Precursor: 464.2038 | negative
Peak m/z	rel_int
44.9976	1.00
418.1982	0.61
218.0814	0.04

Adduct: [M+HCOO]-
Neutral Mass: 419.2056
Formula: C21H29N3O6
Smiles: CCOC(=O)C1CCN(C(=O)NC2CC(=O)N(c3ccc(OC)c(OC)c3)C2)CC1
Instrument: Orbitrap ID-X
Collision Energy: NCE 20
